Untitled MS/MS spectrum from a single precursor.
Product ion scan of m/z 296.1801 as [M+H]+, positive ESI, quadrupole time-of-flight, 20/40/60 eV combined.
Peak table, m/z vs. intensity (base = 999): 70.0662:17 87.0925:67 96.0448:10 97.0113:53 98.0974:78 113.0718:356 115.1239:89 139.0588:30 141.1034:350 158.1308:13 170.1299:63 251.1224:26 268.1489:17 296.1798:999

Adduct [M+H]+ -> M = 296.1801 - 1.0073 = 295.1728 Da
Considering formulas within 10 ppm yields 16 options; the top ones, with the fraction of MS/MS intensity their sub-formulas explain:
C12H26FN3O2S -0.5 ppm, 87%
C15H25N3OS +3.4 ppm, 97%
C12H23F2N3O3 +7.0 ppm, 91%
C8H22FN9S +8.6 ppm, 31%
C12H21N7O2 -9.7 ppm, 88%
m/z 139.0588 fits C15H25N3OS (as C8H11S+) and rules out C12H23F2N3O3.
The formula C15H25N3OS best accounts for the observed fragments, at +3.4 ppm and RDBE 5.
How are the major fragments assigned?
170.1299 C8H16N3O+, loss of C7H10S
141.1034 C7H13N2O+, loss of C8H13NS
115.1239 C6H15N2+, loss of C9H11NOS
113.0718 C5H9N2O+, loss of C10H17NS
98.0974 C6H12N+, loss of C9H14N2OS
87.0925 C4H11N2+, loss of C11H15NOS
Fragments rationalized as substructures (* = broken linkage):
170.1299 *CNC(=O)N1CCC(N(C)C)C1
141.1034 *C(=O)N1CCC(N(C)C)C1
115.1239 *N1CCC(N(C)C)C1
113.0718 *NC(=O)N1CCC(*)C1
Best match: CN(C)C1CCN(C(=O)NCC(C)(C)c2cccs2)C1 [C15H25N3OS]
